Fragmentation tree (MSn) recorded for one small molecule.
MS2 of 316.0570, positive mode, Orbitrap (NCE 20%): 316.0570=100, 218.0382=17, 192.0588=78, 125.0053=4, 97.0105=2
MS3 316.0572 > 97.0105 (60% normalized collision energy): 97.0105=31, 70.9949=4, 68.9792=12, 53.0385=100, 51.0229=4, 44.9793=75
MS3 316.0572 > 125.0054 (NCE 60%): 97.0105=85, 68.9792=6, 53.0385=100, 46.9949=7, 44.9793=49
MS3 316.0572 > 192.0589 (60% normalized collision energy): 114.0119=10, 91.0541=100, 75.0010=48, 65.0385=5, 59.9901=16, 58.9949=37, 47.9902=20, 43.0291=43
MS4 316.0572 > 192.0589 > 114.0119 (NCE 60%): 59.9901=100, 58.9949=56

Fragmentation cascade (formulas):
C15H14N3OS2+ -(C10H9N3OS)-> C5H5S+
C15H14N3OS2+ -(C9H9N3S)-> C6H5OS+
C15H14N3OS2+ -(C6H4OS)-> C9H10N3S+ -(C6H6)-> C3H4N3S+
Adduct	[M+H]+
Formula	C15H13N3OS2
Smiles	O=C(Cc1cccs1)Nc1nnc(Cc2ccccc2)s1
Name	N-(5-benzyl-1,3,4-thiadiazol-2-yl)-2-(thiophen-2-yl)acetamide
